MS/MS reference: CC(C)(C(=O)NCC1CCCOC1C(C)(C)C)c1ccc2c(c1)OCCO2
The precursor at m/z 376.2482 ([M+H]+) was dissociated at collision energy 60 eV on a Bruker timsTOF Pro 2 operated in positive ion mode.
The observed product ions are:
m/z 77.039, int 2 | m/z 91.055, int 2 | m/z 103.055, int 2 | m/z 105.070, int 6 | m/z 121.066, int 4 | m/z 123.045, int 3 | m/z 133.065, int 3 | m/z 136.052, int 11 | m/z 137.060, int 15 | m/z 149.060, int 79 | m/z 162.068, int 4 | m/z 177.091, int 100
Ion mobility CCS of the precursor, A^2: 191.5
